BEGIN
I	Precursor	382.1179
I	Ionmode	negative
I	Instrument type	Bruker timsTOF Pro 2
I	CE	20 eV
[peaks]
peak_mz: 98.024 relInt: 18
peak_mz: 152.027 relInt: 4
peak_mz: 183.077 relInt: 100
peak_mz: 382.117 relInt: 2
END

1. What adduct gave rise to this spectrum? [M+HCOO]-
2. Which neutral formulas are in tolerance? C16H20ClN3O3 (+1.1 ppm), C10H21F2NO9 (+3.7 ppm), C14H16F5N3O (-4.9 ppm), C10H22ClF2N3O5 (-5.7 ppm); 59 CHNOPSFCl formulas within 10 ppm
3. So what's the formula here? C16H20ClN3O3
4. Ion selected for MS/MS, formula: C17H21ClN3O5-
5. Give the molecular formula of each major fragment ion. 183.077 C8H11N2O3-; 152.027 C8H7ClN-; 98.024 C4H4NO2-
6. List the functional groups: amide; benzene ring; aryl chloride
7. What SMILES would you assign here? CC(=O)NCCNC(=O)CCC(=O)N1CCc2c(Cl)cccc21
